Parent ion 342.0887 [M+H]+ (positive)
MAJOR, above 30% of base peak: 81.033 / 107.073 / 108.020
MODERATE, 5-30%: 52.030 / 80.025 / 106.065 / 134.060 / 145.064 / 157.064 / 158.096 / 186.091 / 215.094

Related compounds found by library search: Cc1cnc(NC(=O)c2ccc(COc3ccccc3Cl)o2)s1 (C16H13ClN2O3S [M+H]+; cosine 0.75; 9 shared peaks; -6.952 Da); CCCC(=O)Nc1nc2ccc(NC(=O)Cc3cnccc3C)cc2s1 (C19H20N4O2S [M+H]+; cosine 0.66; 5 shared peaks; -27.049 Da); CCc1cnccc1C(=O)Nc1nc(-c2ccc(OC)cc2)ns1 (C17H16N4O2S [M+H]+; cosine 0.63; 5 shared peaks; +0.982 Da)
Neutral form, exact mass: 341.0819
From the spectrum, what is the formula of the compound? C19H16ClNO3
SMILES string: CN(C(=O)c1ccc(COc2ccccc2Cl)o1)c1ccccc1
Name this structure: 5-((2-Chlorophenoxy)methyl)-N-methyl-N-phenylfuran-2-carboxamide
Which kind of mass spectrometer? Orbitrap ID-X
CE: NCE 60
